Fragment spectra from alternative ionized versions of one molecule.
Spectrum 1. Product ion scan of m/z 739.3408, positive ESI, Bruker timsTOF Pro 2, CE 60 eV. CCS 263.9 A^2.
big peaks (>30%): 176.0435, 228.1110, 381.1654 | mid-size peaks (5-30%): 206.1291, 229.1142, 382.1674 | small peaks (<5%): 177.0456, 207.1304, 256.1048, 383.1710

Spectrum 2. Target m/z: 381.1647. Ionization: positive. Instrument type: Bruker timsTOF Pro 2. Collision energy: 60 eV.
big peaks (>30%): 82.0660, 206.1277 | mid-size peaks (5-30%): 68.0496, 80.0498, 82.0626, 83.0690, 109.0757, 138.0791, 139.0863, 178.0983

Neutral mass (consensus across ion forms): 358.1758 from 739.3408 as [2M+Na]+; 358.1755 from 381.1647 as [M+Na]+
{"formula": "C17H22N6O3", "fragments": "from the [2M+Na]+ precursor, 381.1654 C17H22N6NaO3+; 228.1110 C11H15N3NaO+; 206.1291 C11H16N3O+; 176.0435 C6H7N3NaO2+", "smiles": "CCc1cc(O)nc(CN2CCCC2c2nc(C(=O)NC3CC3)no2)n1"}
